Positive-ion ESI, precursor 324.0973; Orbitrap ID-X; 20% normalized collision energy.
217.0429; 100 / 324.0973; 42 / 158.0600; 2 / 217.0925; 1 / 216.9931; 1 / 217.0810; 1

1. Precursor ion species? [M+H]+
2. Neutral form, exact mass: 323.0904
3. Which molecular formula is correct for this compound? C15H15F2N3OS
4. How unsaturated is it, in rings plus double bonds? 9
5. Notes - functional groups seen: urea; benzene ring; pyrrolidine; thiazole
6. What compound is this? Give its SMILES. Cc1csc(-c2ccc(NC(=O)N3CCC(F)(F)C3)cc2)n1
